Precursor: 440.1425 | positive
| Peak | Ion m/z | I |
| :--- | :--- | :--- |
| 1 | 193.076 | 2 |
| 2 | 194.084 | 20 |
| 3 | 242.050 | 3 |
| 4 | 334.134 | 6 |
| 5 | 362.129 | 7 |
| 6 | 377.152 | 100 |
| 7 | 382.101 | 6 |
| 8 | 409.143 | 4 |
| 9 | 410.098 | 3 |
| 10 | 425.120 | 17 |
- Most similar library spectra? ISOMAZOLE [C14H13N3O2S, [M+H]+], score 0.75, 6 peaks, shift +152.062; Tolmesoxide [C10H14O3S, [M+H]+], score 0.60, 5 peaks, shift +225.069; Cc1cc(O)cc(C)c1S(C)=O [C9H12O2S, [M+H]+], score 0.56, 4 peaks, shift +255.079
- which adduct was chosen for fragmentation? [M+H]+
- Write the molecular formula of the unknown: C26H21N3O2S
- Structure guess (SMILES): COc1ccc2cc(-c3nc(-c4ccc([S+](C)[O-])cc4)[nH]c3-c3ccncc3)ccc2c1
- Instrument: Orbitrap ID-X
- Collision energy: 60% (normalized)
